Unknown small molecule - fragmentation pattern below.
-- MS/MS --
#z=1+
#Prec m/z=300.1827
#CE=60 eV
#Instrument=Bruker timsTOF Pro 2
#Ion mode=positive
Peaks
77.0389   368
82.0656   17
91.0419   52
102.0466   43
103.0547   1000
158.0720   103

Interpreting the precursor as [M+H]+ gives M = 300.1827 - 1.0073, i.e. 299.1754 Da.
How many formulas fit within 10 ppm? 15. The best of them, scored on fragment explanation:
C13H22FN5O2 -1.1 ppm, 100%
C16H21N5O +2.7 ppm, 100%
C14H26N3O2P -2.8 ppm, 94%
C13H25N5OS -8.5 ppm, 94%
Candidate C16H21N5O preferred (+2.7 ppm, RDBE 9); candidates such as C13H22FN5O2 achieve the same coverage only with more heteroatom kinds.
Explained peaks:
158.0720 C9H8N3+, loss of C7H14N2O
77.0389 C6H5+, loss of C10H17N5O; phenyl
These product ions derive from c1ccccc1-n1ncc(CN2CCC(CC(N)=O)CC2)n1, molecular formula C16H21N5O.
